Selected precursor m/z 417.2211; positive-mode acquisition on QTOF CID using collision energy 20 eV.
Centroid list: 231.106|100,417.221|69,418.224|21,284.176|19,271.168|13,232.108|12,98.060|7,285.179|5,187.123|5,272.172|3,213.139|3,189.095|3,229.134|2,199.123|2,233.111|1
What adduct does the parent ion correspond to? [M+H]+
What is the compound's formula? C21H26F2N6O
Which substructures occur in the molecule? tertiary amine, benzene ring, morpholine, pyrazole
SMILES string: n1c(C)c(C2COCCN2Cc2ncnn2CC(F)F)c(C)n1Cc1ccccc1
